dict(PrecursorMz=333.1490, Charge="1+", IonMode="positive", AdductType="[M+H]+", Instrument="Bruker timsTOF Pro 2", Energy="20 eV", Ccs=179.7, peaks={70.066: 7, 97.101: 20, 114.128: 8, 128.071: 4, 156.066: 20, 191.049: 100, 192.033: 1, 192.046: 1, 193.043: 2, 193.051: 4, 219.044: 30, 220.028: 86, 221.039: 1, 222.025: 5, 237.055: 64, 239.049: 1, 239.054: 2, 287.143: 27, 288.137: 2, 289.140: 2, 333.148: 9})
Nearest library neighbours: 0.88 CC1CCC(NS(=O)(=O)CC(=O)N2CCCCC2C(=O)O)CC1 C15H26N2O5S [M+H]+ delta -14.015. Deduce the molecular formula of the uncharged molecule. C14H24N2O5S. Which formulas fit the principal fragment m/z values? 237.055 C7H13N2O5S+; 220.028 C7H10NO5S+; 219.044 C7H11N2O4S+. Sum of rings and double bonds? 4. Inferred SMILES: CC1CCC(NS(=O)(=O)CC(=O)N2CCCC2C(=O)O)CC1.
